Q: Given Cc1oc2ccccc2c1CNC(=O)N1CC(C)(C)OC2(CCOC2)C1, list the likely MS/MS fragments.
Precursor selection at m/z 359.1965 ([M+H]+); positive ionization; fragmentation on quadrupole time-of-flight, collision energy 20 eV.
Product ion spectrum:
145.0651  6 C10H9O+
172.1339  4 C9H18NO2+
198.1131  19 C10H16NO3+
209.1294  2 C11H17N2O2+
215.1397  4 C10H19N2O3+
227.1398  100 C11H19N2O3+
359.1975  7 C20H27N2O4+
